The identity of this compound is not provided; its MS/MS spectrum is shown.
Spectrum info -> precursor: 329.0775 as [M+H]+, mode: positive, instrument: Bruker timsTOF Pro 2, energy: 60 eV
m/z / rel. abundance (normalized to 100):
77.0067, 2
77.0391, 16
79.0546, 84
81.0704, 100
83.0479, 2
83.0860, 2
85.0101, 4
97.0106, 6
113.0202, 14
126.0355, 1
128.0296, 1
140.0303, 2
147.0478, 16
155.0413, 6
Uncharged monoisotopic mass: 328.0693. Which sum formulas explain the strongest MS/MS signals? 155.0413 C7H5F2N2+; 147.0478 C6H11O2S+; 113.0202 C6H3F2+; 97.0106 C5H5S+; 85.0101 C4H5S+; 81.0704 C6H9+; 77.0391 C6H5+. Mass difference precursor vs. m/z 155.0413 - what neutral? C7H10O3S. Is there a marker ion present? 77.0391 = phenyl. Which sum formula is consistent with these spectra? C14H14F2N2O3S. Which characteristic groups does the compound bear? benzene ring, aryl fluoride. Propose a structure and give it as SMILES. O=S1(=O)CCCC(Cc2nc(-c3ccc(F)c(F)c3)no2)C1. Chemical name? 3-{[3-(3,4-difluorophenyl)-1,2,4-oxadiazol-5-yl]methyl}-1lambda6-thiane-1,1-dione.
